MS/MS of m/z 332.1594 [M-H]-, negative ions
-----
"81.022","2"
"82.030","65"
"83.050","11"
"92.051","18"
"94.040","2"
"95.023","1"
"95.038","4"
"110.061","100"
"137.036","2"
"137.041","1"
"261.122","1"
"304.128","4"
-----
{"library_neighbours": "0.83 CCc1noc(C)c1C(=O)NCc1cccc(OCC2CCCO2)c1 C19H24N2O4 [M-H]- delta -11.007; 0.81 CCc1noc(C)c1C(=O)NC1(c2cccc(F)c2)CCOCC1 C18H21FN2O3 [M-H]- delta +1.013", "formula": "C15H22F3N3O2", "fragments": "304.128 C13H17F3N3O2-; 110.061 C6H8NO-; 95.038 C5H5NO-; 83.050 C5H7O-; 82.030 C4H4NO-", "rdbe": "5", "smiles": "CCc1noc(C)c1C(=O)NCC1CCN(CC(F)(F)F)CC1", "instrument": "Bruker timsTOF Pro 2", "collision_energy": "40 eV", "ccs": "190.2"}
